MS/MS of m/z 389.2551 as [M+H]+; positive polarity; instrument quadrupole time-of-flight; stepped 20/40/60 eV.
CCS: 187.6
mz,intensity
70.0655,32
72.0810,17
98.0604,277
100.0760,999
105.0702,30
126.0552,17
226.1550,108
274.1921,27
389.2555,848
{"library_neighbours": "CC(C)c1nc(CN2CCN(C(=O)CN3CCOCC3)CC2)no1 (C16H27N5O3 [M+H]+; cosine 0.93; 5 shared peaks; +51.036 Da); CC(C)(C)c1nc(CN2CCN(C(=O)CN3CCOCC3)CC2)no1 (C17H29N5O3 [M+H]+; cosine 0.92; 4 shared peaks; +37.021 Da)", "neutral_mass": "388.2474", "formula": "C21H32N4O3", "precursor_ion": "C21H33N4O3+", "fragments": "226.1550 C11H20N3O2+; 100.0760 C5H10NO+; 98.0604 C5H8NO+; 70.0655 C4H8N+", "diagnostic_ions": "100.0760 = methylene-morpholinium", "name": "3-{4-[2-(morpholin-4-yl)acetyl]piperazin-1-yl}-N-(1-phenylethyl)propanamide", "smiles": "CC(NC(=O)CCN1CCN(C(=O)CN2CCOCC2)CC1)c1ccccc1"}
